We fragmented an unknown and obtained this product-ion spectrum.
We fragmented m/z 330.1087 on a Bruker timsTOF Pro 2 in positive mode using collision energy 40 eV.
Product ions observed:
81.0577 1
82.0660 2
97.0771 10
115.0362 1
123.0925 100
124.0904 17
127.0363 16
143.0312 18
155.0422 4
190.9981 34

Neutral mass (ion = [M+H]+): 330.1087 - 1.0073 = 329.1014 Da.
Formula: C14H17F2N3O2S, +1.4 ppm, RDBE 7 (one of 60 candidates at 10 ppm).
Explaining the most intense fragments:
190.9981 C7H5F2O2S+, loss of C7H13N3
127.0363 C7H5F2+, loss of C7H13N3O2S
97.0771 C5H9N2+, loss of C9H9F2NO2S
Hence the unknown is Cc1cc(S(=O)(=O)NC(C)c2cnn(C)c2C)c(F)cc1F, corresponding to C14H17F2N3O2S.
